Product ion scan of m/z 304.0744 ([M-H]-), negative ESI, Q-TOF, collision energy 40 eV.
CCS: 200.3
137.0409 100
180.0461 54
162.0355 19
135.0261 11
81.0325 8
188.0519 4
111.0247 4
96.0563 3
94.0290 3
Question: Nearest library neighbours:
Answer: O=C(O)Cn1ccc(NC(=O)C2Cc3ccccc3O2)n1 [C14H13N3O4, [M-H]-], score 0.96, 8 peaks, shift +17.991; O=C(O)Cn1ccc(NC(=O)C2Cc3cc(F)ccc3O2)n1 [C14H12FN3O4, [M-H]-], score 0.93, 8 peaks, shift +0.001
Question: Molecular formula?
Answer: C14H12FN3O4
Question: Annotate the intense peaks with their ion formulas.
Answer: 180.0461 C9H7FNO2-; 162.0355 C9H5FNO-; 137.0409 C8H6FO-; 135.0261 C8H4FO-; 111.0247 C6H4FO-
Question: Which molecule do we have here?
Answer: 2-[3-(7-fluoro-2,3-dihydro-1-benzofuran-2-amido)-1H-pyrazol-1-yl]acetic acid
Question: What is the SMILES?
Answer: O=C(O)Cn1ccc(NC(=O)C2Cc3cccc(F)c3O2)n1
